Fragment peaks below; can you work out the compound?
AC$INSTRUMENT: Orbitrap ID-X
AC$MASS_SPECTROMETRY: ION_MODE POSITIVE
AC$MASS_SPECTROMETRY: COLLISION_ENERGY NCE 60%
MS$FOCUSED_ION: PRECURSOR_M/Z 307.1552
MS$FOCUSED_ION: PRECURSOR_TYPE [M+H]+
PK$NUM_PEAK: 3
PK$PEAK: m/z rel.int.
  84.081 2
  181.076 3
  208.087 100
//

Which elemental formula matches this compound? C18H18N4O. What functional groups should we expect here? amide; benzene ring; pyridine; pyrrolidine; imidazole. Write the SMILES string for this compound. O=C(Cn1c(-c2ccccn2)nc2ccccc21)N1CCCC1.
